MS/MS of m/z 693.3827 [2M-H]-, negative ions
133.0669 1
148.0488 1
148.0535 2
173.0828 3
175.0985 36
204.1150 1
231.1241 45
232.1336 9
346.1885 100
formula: C17H25N5O3
fragments: 346.1885 C17H24N5O3-, 175.0985 C9H11N4-
smiles: C=CC(C)ONC(=O)N1CCc2nnc(N3CCCOCC3)cc2C1
instrument: Bruker timsTOF Pro 2
collision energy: 20/40/60 eV combined
ccs: 255.3
